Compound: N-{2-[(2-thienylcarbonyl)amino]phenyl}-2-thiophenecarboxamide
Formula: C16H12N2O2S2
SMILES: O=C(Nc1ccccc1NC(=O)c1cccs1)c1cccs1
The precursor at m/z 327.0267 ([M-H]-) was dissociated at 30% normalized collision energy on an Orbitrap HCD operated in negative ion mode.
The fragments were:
<mz>327.026</mz><i>20</i> [C16H11N2O2S2-] <mz>243.022</mz><i>100</i> [C12H7N2O2S-] <mz>199.033</mz><i>11</i> [C11H7N2S-] <mz>82.995</mz><i>24</i> [C4H3S-]
